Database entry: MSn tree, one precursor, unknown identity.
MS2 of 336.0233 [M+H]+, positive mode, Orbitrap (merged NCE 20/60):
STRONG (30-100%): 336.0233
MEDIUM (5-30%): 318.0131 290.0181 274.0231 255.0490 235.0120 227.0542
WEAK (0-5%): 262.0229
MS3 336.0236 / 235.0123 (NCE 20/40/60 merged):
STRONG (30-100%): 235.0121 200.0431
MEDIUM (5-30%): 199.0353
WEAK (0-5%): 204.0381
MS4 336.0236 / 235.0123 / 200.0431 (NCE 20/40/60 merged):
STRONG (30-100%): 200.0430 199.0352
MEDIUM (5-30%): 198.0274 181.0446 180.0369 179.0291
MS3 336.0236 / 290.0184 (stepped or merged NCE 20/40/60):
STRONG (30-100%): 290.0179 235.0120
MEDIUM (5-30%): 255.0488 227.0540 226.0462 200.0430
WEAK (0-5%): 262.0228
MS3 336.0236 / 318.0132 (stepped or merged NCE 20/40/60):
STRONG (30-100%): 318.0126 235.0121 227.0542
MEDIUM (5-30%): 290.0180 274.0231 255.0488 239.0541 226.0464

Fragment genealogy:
C16H9ClF2NO3+, minus CH2O2 gives C15H7ClF2NO+
C16H9ClF2NO3+, minus H2O gives C16H7ClF2NO2+
Q: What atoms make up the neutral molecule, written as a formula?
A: C16H8ClF2NO3
Q: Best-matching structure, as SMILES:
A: O=C(O)c1cn(-c2ccc(F)cc2)c2cc(Cl)c(F)cc2c1=O
